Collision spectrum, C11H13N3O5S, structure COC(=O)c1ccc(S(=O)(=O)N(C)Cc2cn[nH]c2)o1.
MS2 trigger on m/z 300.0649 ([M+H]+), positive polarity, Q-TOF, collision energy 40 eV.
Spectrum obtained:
Peak m/z: 81.045, 95.013, 105.045, 110.072, 113.024, 124.040, 188.001, 188.985
RA: 68, 32, 40, 49, 100, 40, 67, 63
label: C4H5N2+, C5H3O2+, -, C5H8N3+, C5H5O3+, -, C6H6NO4S+, C6H5O5S+
CCS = 160.9
